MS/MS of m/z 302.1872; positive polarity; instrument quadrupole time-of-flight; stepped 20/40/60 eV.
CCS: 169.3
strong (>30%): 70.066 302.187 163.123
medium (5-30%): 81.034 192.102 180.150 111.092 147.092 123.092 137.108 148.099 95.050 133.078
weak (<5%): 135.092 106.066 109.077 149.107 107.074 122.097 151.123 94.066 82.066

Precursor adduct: [M+H]+
MolecularFormula: C17H23N3O2
2D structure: Cc1nn(C)c(C)c1C1CCCN1C(=O)CCc1ccco1
